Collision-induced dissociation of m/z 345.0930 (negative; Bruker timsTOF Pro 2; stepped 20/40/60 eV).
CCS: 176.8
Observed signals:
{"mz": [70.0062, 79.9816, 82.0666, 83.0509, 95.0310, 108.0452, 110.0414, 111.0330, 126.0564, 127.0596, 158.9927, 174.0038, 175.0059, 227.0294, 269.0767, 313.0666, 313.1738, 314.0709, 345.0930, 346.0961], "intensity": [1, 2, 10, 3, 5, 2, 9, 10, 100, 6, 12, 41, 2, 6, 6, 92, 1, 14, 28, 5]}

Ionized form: [M-H]-
Assigned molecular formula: C14H19FN2O5S
Best-matching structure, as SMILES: COC(=O)C(C)(C)NC(=O)CCNS(=O)(=O)c1ccc(F)cc1
